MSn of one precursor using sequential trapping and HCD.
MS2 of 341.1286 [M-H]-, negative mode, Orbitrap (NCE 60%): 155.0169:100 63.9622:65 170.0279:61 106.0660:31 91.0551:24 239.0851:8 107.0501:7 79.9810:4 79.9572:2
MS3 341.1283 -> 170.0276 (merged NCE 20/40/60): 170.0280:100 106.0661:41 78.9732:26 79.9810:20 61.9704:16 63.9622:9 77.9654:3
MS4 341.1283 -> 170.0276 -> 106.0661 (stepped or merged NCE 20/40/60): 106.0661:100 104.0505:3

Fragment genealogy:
C14H21N4O4S- -(C7H13N3O2)-> C7H8NO2S-
Candidate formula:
C14H22N4O4S
How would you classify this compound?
Amino acids, peptides, and analogues
Identify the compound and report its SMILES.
COC(=O)C(CCCN=C(N)N)NS(=O)(=O)c1ccc(C)cc1
Name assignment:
Tame
